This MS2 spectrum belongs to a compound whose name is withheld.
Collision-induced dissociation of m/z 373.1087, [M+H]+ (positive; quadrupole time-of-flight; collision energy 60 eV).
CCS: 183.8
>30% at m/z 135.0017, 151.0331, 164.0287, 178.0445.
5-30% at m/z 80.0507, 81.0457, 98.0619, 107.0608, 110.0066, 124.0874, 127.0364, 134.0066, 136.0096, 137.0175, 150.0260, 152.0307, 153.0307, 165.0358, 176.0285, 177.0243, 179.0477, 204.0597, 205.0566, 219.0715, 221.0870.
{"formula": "C16H16N6O3S", "groups": "carboxylic acid; amide; aniline nitrogen; piperazine; thiophene; pyrazole; pyrimidine", "smiles": "Cn1nc(C(=O)O)cc1C(=O)N1CCN(c2ncnc3ccsc23)CC1", "name": "1-methyl-5-(4-{thieno[3,2-d]pyrimidin-4-yl}piperazine-1-carbonyl)-1H-pyrazole-3-carboxylic acid"}
